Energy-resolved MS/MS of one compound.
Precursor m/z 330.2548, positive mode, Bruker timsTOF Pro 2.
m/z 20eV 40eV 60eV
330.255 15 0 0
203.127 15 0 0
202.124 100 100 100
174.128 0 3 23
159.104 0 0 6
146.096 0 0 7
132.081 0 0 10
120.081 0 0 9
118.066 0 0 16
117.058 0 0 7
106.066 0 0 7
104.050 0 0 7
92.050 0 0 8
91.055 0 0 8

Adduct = [M+H]+
Formula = C20H31N3O
Smiles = CCCN(C(=O)c1ccc(N2CCCCCC2)cc1)C1CCNC1
